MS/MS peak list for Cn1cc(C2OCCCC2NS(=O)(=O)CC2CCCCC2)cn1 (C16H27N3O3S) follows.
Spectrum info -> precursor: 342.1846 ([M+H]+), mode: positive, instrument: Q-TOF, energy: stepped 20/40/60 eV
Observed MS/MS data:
s [30-100%]: m/z 98.0612 165.1032 181.1220 260.1326 342.1859
m [5-30%]: m/z 83.0503 83.0616 95.0615 99.0686 100.0762 109.0770 114.0558 136.0881 137.0717 137.0961 196.1705
